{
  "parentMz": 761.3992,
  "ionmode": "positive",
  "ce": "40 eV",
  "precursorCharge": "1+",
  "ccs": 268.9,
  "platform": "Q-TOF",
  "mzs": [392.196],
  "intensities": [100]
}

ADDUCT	[2M+Na]+
FORMULA	C21H27N3O3
PRECURSOR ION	C42H54N6NaO6+
